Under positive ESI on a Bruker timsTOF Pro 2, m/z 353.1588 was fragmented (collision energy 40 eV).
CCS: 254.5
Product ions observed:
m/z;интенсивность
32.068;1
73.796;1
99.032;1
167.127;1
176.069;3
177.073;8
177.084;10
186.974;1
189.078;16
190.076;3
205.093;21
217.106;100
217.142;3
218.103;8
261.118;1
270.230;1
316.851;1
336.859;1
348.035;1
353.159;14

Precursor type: [M+Na]+. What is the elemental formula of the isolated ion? C17H22N4NaO3+. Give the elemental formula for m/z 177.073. C6H10N4NaO+. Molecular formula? C17H22N4O3. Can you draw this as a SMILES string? O=C(CCC1CCCO1)NCc1nc(COc2ccccc2)n[nH]1.
